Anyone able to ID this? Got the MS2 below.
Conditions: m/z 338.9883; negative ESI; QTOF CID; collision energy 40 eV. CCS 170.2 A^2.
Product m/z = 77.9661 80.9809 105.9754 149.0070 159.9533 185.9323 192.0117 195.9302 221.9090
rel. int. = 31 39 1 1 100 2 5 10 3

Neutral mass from [M-H]-: 338.9883 + 1.0073 = 339.9956 Da.
Taking C10H13ClN2O5S2 from the 127 candidates at 10 ppm (+0.4 ppm error, RDBE 5).
Subformula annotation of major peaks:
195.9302 C4H3ClNO2S2-, loss of C6H9NO3
192.0117 C9H6NO2S-, loss of CH6ClNO3S
159.9533 C4H2NO2S2-, loss of C6H10ClNO3
80.9809 C4HS-, loss of C6H11ClN2O5S
77.9661 NO2S-, loss of C10H12ClNO3S
Fragment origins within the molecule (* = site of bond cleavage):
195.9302 *c1cc(Cl)sc1S(N)(=O)=O
159.9533 *c1cc(*)c(S(N)(=O)=O)s1
77.9661 *S(N)(=O)=O
All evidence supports C10H13ClN2O5S2 with the connectivity COC(=O)CCCNC(=O)c1cc(Cl)sc1S(N)(=O)=O.
